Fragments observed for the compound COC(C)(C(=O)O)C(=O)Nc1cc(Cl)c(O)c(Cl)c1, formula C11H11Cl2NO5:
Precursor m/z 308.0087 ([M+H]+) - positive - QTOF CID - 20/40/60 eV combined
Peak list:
+++ (30-100%): 103.040 229.978 262.003. ++ (5-30%): 85.028 132.961 157.029 167.014 176.975 187.967 195.008 201.982 211.967 234.008.
